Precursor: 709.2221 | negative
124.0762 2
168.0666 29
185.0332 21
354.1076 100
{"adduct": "[2M-H]-", "formula": "C16H16F3N3O3", "rdbe": "9", "name": "4-[2-(trifluoromethyl)imidazo[1,2-a]pyridine-3-amido]cyclohexane-1-carboxylic acid", "smiles": "O=C(NC1CCC(C(=O)O)CC1)c1c(C(F)(F)F)nc2ccccn12", "instrument": "Bruker timsTOF Pro 2", "collision_energy": "20/40/60 eV combined", "ccs": "243.8"}
